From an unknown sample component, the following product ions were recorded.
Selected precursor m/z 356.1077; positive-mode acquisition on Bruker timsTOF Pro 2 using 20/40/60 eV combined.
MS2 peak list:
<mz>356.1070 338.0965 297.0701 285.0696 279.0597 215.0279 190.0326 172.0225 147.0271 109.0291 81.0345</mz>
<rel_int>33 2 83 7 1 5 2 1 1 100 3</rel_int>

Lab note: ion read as [M+H]+, so M = 356.1077 - 1.0073 = 355.1004 Da.
Accurate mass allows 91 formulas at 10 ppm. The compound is C18H17N3O3S (+3.8 ppm, 12 rings plus double bonds).
Can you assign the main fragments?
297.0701 C16H13N2O2S+, loss of C2H5NO
285.0696 C15H13N2O2S+, loss of C3H5NO
215.0279 C11H7N2OS+, loss of C7H11NO2
109.0291 C6H5O2+, loss of C12H13N3OS
Fragment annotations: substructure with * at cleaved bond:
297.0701 *Cc1ccc(-c2csc(NC(=O)c3occc3C)n2)cc1
285.0696 *c1ccc(-c2csc(NC(=O)c3occc3C)n2)cc1
109.0291 *C(=O)c1occc1C
The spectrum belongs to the C18H17N3O3S compound CC(=O)NCc1ccc(-c2csc(NC(=O)c3occc3C)n2)cc1.
